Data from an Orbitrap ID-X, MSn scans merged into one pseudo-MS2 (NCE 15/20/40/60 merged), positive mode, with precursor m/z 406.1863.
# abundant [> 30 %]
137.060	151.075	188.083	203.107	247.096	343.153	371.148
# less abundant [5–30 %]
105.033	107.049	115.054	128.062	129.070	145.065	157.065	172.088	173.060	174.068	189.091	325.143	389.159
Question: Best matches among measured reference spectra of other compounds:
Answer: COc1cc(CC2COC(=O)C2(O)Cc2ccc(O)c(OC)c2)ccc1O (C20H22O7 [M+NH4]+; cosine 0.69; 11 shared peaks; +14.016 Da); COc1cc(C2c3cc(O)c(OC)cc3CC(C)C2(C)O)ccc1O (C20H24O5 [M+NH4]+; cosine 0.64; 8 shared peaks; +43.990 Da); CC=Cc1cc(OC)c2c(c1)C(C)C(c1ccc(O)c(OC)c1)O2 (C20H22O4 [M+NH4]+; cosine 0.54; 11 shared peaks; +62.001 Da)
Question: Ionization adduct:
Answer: [M+NH4]+
Question: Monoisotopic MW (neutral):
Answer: 388.1522
Question: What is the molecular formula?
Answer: C21H24O7
Question: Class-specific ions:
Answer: 107.049 = hydroxybenzyl
Question: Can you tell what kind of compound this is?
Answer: Lignans, neolignans and related compounds / Furanoid lignans
Question: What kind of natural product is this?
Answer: Shikimates and Phenylpropanoids > Lignans > Dibenzylbutyrolactone lignans
Question: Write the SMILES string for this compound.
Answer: COc1cc(CC2(O)C(=O)OCC2Cc2ccc(OC)c(OC)c2)ccc1O
Question: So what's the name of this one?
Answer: Trachelogenin
Question: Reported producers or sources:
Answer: Ipomoea cairica, Trachelospermum axillare, among others
